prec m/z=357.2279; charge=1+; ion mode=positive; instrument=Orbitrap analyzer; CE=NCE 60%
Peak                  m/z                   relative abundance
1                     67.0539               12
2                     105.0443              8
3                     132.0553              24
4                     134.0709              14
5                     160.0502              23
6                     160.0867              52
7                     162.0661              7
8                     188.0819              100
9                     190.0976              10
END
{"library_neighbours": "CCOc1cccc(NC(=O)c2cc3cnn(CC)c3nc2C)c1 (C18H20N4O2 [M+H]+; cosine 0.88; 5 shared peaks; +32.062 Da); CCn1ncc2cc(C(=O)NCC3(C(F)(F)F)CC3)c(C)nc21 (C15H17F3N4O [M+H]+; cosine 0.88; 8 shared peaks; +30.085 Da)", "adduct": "[M+H]+", "neutral_mass": "356.2212", "formula": "C20H28N4O2", "fragments": "188.0819 C10H10N3O+, 160.0867 C9H10N3+, 160.0502 C8H6N3O+, 134.0709 C7H8N3+, 132.0553 C7H6N3+", "smiles": "CCn1ncc2cc(C(=O)NC3CCC4(CCOCC4)CC3)c(C)nc21"}
